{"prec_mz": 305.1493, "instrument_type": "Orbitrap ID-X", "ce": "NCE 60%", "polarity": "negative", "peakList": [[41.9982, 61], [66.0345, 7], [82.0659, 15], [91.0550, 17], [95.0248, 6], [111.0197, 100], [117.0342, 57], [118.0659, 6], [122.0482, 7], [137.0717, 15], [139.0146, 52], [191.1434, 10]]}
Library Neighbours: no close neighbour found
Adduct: [M-H]-
Neutral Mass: 306.1580
Formula: C16H22N2O4
Precursor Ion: C16H21N2O4-
Diagnostic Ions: 41.9982 = cyanate
Class: Carboxylic acids and derivatives / Amino acids, peptides, and analogues
Smiles: COC1(CC(C)C)NC(=O)C(O)(Cc2ccccc2)NC1=O
Name: Diatretol
